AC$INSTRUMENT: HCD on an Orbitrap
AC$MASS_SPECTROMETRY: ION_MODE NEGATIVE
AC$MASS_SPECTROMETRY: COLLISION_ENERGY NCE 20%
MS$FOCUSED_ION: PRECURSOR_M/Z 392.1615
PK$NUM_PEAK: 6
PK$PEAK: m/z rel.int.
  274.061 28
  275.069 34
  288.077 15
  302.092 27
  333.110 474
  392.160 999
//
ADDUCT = [M-H]-
CANDIDATE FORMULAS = C22H23N3O4 (-0.2 ppm), C20H25F2N3OS (+0.3 ppm), C15H29ClN5O3P (-2.2 ppm); 48 CHNOPSFCl formulas within 5 ppm
FORMULA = C22H23N3O4
CLASS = Organoheterocyclic compounds > Diazanaphthalenes > Benzodiazines
SMILES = C#Cc1cccc(Nc2ncnc3cc(OCCOC)c(OCCOC)cc23)c1
NAME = Erlotinib
